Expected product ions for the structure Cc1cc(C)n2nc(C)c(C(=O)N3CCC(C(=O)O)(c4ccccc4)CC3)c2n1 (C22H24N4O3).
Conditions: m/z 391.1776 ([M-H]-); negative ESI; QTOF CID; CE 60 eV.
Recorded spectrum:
mz 95.061 intens 7, mz 120.045 intens 5, mz 120.056 intens 4, mz 130.041 intens 34, mz 145.065 intens 52 (C10H9O-), mz 146.051 intens 8, mz 159.081 intens 30 (C11H11O-), mz 160.088 intens 100 (C9H10N3-), mz 172.051 intens 4 (C9H6N3O-), mz 186.095 intens 7, mz 187.077 intens 11 (C12H11O2-), mz 266.130 intens 42
